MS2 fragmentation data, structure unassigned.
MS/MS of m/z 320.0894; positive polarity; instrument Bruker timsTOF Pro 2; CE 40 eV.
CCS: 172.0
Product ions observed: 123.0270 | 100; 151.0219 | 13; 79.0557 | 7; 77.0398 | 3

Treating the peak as [M+H]+ leaves a neutral of 320.0894 - 1.0073 = 319.0821 Da.
Mass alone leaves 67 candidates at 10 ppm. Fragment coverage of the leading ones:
C12H18NO7P +0.1 ppm, 100%
C15H9N7O2 +1.1 ppm, 100%
C15H17N3OS2 +2.6 ppm, 100%
C14H13N3O6 +5.3 ppm, 100%
Fragment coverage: C15H17N3OS2 equals C15H9N7O2. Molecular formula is C15H17N3OS2 (+2.6 ppm, RDBE 9).
Observed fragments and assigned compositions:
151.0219 C8H7OS+, loss of C7H11N3S
123.0270 C7H7S+, loss of C8H11N3OS
Structural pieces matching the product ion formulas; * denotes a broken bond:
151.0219 *C(=O)c1sccc1C1CC1
123.0270 *c1sccc1C1CC1
What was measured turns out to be O=C(c1sccc1C1CC1)N1CCN(c2nccs2)CC1, i.e. C15H17N3OS2.
